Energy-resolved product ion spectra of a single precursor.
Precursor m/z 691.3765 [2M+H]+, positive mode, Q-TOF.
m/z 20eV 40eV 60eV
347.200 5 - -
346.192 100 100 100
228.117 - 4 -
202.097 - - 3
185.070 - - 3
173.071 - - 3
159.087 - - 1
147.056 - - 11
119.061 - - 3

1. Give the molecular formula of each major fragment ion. 346.192 C22H24N3O+; 147.056 C8H7N2O+
2. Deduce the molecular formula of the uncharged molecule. C22H23N3O
3. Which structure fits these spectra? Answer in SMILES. Cc1ccccc1C1CC(N(C(=O)c2cnc3cc[nH]c3c2)C2CC2)C1
